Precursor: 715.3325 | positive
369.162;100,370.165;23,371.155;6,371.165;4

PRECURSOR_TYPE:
[2M+Na]+
Q: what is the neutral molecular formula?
C19H26N2O2S
Instrument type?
Bruker timsTOF Pro 2
Energy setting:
60 eV
Collision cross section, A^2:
263.6
